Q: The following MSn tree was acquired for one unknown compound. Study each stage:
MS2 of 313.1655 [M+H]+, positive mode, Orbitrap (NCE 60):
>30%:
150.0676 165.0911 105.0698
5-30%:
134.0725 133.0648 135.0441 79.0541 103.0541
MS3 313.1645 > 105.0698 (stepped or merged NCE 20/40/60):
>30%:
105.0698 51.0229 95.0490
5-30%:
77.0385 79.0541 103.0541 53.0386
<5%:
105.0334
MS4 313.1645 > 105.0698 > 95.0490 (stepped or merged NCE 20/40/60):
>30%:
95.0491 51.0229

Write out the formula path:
C17H21N4O2+ -(C9H12N4O2)-> C8H9+
Formula: C17H20N4O2
Smiles: c12cc(C)nn1ccnc2NCCc1ccc(OC)c(OC)c1
